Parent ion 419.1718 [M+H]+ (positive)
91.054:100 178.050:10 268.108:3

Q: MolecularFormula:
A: C23H22N4O4
Q: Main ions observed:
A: 178.050 C9H8NO3+, 91.054 C7H7+
Q: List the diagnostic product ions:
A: 91.054 = benzyl/tropylium
Q: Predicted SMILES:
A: O=C(NCc1ccc(C(=O)N2CCc3c(nc[nH]c3=O)C2)cc1)OCc1ccccc1
Q: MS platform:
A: Orbitrap ID-X
Q: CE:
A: NCE 30
